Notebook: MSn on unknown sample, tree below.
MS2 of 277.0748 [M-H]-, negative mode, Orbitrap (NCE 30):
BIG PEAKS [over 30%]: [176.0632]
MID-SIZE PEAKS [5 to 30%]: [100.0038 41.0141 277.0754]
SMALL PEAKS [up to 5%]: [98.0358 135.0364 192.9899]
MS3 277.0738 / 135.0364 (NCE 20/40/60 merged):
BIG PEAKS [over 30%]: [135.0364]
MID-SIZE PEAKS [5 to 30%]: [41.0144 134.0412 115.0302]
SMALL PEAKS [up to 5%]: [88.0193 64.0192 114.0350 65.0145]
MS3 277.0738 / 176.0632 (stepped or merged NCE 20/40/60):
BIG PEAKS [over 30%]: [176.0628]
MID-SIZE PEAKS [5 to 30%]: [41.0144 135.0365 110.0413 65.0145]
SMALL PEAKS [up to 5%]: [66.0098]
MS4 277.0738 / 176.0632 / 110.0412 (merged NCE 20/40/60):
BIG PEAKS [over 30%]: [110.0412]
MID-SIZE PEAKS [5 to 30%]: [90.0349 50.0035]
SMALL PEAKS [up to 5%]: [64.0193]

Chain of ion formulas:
C12H10FN4O3-, minus C3H3NO3 gives C9H7FN3-
1. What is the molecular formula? C12H11FN4O3
2. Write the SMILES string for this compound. Cc1nc(C(=O)NCC(=O)O)nn1-c1ccc(F)cc1
